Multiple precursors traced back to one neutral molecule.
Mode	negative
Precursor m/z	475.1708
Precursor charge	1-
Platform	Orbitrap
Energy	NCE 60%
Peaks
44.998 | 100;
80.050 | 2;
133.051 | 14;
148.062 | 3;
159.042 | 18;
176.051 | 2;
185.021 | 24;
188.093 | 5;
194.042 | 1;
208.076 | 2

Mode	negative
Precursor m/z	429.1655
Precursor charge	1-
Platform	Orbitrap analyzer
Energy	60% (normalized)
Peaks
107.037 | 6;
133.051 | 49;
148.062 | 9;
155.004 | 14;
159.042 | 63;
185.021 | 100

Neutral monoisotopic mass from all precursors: 430.1726 from 475.1708 as [M+HCOO]-; 430.1728 from 429.1655 as [M-H]-.
Formula	C21H21F3N6O
Fragments	from the [M+HCOO]- precursor, 188.093 C9H10N5-; 148.062 C6H6N5-; 133.051 C6H5N4-
Smiles	Cc1nnc2ccc(N3CC4CN(C(=O)Cc5cccc(C(F)(F)F)c5)CC4C3)nn12
